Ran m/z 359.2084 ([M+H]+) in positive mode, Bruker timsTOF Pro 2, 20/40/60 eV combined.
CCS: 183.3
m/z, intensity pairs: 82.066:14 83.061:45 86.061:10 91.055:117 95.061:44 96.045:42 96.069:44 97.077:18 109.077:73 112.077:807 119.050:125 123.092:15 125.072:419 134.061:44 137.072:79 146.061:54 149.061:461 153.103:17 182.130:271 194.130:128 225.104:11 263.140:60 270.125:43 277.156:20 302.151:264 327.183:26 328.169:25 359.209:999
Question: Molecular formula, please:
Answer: C19H26N4O3
Question: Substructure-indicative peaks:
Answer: 91.055 = benzyl/tropylium
Question: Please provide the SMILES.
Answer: c1(C2C(CNC(=O)c3ccccc3COC)OCCN2C)cncn1C
